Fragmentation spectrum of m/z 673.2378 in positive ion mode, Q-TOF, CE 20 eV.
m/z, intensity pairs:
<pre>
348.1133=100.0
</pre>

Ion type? [2M+Na]+
What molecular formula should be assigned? C15H17F2N3O3
